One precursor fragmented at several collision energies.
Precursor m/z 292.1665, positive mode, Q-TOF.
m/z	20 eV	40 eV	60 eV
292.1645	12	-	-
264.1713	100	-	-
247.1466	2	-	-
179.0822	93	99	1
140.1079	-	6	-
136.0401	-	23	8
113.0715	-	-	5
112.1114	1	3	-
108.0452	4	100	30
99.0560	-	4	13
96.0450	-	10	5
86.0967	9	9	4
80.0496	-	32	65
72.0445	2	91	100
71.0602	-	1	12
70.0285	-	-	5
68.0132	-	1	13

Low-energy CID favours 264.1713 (C14H22N3O2+), whereas high-energy CID favours 72.0445 (C3H6NO+).
1. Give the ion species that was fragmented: [M+H]+
2. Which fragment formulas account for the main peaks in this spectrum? 264.1713 C14H22N3O2+, 179.0822 C9H11N2O2+, 136.0401 C7H6NO2+, 108.0452 C6H6NO+, 99.0560 C4H7N2O+, 80.0496 C5H6N+, 72.0445 C3H6NO+, 71.0602 C3H7N2+
3. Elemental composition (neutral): C15H21N3O3
4. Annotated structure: CC(C)CC1C(=O)NCCN1C(=O)c1cc(C2CC2)no1
